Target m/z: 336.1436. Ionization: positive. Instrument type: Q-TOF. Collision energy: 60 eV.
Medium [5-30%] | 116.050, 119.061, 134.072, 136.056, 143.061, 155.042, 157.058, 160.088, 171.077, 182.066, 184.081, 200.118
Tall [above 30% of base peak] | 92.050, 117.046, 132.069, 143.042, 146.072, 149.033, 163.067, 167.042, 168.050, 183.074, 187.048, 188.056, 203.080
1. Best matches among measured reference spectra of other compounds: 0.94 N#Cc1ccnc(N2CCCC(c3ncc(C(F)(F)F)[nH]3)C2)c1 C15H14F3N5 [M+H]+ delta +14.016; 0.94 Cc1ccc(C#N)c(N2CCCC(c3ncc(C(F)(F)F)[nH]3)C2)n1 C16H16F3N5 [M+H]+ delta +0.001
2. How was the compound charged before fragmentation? [M+H]+
3. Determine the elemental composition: C16H16F3N5
4. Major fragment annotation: 187.048 C8H6F3N2+, 183.074 C9H9F2N2+, 163.067 C9H8FN2+
5. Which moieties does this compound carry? nitrile, pyridine, piperidine, imidazole, trifluoromethyl
6. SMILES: Cc1ccnc(N2CCCC(c3ncc(C(F)(F)F)[nH]3)C2)c1C#N
